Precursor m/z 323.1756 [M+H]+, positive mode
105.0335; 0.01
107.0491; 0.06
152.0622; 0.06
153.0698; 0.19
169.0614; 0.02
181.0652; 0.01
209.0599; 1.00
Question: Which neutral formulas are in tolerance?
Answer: C20H22N2O2 (+0.6 ppm), C15H25F3N2S (-2.3 ppm), C18H27O3P (-4.5 ppm), C15H22F4N2O (+4.6 ppm); 14 CHNOPSFCl formulas within 5 ppm
Question: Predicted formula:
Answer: C20H22N2O2
Question: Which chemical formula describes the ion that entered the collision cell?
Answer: C20H23N2O2+
Question: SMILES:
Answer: CCN1CCN(C(=O)c2ccccc2C(=O)c2ccccc2)CC1
Question: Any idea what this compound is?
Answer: {2-[(4-ethyl-1-piperazinyl)carbonyl]phenyl}(phenyl)methanone
Question: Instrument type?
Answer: Orbitrap ID-X
Question: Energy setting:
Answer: 60% (normalized)
